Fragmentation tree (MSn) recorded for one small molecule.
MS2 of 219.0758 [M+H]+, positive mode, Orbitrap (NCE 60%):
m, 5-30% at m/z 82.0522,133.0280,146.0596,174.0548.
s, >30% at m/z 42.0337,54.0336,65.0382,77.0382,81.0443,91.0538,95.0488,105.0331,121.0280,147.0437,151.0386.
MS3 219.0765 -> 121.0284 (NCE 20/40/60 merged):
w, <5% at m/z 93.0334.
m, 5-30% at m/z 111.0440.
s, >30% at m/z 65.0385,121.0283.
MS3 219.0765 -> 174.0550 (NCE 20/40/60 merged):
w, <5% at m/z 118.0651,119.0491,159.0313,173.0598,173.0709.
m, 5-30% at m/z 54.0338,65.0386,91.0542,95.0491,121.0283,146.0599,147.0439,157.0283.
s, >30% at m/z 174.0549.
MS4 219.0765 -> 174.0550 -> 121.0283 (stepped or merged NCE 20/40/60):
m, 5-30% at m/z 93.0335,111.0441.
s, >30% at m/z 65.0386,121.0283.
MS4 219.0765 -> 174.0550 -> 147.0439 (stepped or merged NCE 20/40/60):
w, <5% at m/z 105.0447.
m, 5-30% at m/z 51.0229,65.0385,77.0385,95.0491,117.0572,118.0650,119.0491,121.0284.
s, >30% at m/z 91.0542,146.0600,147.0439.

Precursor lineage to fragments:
C11H11N2O3+ -(C4H6N2O)-> C7H5O2+
C11H11N2O3+ -(CH3NO)-> C10H8NO2+ -(C3H3N)-> C7H5O2+
C11H11N2O3+ -(CH3NO)-> C10H8NO2+ -(CHN)-> C9H7O2+
1. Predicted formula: C11H10N2O3
2. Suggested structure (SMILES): Cn1cc(Oc2ccccc2C(=O)O)cn1
